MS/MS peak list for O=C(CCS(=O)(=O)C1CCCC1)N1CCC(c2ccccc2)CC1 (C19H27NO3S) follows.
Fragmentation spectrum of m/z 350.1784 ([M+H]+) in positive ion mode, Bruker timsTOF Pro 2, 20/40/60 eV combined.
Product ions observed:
91.054 16 C7H7+
102.985 15 C3H3O2S+
120.996 15 C3H5O3S+
145.101 16 C11H13+
162.128 55 C11H16N+
216.139 73 C14H18NO+
264.106 30 C14H18NO2S+
350.179 100 C19H28NO3S+
